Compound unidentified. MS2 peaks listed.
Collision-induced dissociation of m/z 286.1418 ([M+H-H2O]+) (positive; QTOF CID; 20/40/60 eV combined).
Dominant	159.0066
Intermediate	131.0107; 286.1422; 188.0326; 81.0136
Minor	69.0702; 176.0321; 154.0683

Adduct [M+H-H2O]+ -> M = 286.1418 + 17.0033 = 303.1451 Da
26 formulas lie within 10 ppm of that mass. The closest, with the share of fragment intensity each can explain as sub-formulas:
C15H20F3NO2 +1.6 ppm, 100%
C9H22FN3O7 +3.0 ppm, 94%
C11H22N5O3P -3.1 ppm, 94%
In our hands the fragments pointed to C15H20F3NO2: +1.6 ppm, RDBE 5.
Reading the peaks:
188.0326 C8H5F3NO+, loss of C7H14
159.0066 C7H2F3O+, loss of C8H17N
131.0107 C6H2F3+, loss of C9H17NO
69.0702 C5H9+, loss of C10H10F3NO
Best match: CC(C)CC(CCO)CNC(=O)c1cc(F)c(F)c(F)c1 [C15H20F3NO2]
